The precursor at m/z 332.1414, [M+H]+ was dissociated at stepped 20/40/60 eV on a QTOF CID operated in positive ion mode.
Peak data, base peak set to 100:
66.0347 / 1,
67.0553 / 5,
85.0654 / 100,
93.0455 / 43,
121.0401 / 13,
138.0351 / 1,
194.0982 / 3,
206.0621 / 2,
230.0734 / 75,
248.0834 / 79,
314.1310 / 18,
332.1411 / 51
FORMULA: C17H18FN3O3
SMILES: Cc1cnc(C(=O)Nc2cc(F)ccc2OCC2CCCO2)cn1
